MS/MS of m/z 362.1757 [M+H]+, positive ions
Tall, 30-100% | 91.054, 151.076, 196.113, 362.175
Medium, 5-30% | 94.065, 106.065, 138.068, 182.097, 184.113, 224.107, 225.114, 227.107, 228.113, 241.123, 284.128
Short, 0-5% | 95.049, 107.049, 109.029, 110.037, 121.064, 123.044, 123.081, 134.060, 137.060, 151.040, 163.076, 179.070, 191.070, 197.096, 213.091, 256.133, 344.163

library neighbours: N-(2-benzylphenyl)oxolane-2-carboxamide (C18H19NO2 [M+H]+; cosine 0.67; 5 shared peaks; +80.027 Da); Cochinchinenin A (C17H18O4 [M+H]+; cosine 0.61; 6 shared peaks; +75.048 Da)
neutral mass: 361.1678
formula: C23H23NO3
smiles: CCOc1ccc(OCC(=O)Nc2ccccc2Cc2ccccc2)cc1
name: N-(2-benzylphenyl)-2-(4-ethoxyphenoxy)acetamide
instrument: Bruker timsTOF Pro 2
collision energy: 20 eV
ccs: 190.5
